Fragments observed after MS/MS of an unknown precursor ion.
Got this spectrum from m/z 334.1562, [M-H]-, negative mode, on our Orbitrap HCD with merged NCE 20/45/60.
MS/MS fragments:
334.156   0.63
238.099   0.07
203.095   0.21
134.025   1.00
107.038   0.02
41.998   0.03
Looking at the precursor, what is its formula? C20H20N3O2-. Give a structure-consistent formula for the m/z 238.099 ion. C14H12N3O-. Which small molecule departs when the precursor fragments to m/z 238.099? C6H8O. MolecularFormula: C20H21N3O2. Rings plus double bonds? 12. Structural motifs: amide; benzene ring; pyridine; imidazole. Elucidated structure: O=C(Nc1cccc(OCc2cn3ccccc3n2)c1)C1CCCC1.
